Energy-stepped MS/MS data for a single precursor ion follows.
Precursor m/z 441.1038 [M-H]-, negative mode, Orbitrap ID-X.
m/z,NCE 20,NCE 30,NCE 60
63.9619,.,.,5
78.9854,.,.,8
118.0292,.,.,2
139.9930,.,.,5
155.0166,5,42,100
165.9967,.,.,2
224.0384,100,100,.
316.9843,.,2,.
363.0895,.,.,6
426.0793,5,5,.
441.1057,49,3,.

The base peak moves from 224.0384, C10H10NO3S-, at the lowest energy to 155.0166, C7H7O2S-, at the highest.
fragments	224.0384 C10H10NO3S-, 155.0166 C7H7O2S-
formula	C21H19FN4O4S
smiles	CC1(c2ccc(S(C)(=O)=O)cc2)NC(=O)N(Cc2ccn(-c3ccccc3F)n2)C1=O
